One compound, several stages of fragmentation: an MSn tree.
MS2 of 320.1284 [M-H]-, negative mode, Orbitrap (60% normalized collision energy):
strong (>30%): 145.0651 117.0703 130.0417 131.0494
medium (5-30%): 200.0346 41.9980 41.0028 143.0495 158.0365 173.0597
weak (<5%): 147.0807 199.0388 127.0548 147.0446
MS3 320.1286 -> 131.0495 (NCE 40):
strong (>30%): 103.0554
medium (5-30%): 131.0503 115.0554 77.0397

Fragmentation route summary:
C20H18NO3- -(C11H11NO2)-> C9H7O-
FORMULA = C20H19NO3
SMILES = CC(=O)C1=C(O)C(=O)N(C(C)c2ccccc2)C1c1ccccc1
